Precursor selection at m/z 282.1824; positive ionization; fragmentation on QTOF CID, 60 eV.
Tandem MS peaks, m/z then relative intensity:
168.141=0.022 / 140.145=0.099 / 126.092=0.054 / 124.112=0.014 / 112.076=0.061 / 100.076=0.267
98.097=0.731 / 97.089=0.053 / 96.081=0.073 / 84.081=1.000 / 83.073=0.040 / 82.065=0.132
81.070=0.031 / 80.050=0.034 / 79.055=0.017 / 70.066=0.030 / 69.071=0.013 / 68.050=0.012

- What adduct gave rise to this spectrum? [M+H]+
- Elemental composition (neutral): C14H23N3O3
- Annotation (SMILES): COCc1noc(C(CC(C)C)N2CCCCC2=O)n1
- What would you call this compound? 1-{1-[3-(methoxymethyl)-1,2,4-oxadiazol-5-yl]-3-methylbutyl}piperidin-2-one
